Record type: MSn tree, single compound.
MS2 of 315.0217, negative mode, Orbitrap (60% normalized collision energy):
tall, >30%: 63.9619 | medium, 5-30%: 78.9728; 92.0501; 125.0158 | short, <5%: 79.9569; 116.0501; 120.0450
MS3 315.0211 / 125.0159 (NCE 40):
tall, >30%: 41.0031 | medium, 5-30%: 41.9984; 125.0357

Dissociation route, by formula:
C12H12ClN2O4S-, minus C5H6N2O4S gives C7H6Cl-
Adduct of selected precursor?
[M-H]-
What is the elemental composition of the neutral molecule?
C12H13ClN2O4S
Structural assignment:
CN1C(=O)CC(NS(=O)(=O)Cc2ccccc2Cl)C1=O
